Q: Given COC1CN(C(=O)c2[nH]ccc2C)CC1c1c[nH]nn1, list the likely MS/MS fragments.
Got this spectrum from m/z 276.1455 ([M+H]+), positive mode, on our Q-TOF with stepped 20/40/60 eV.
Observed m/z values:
strong (>30%): 169.109
medium (5-30%): 80.050 92.050 108.045 112.077 137.083
weak (<5%): 82.065
CCS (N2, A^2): 161.0
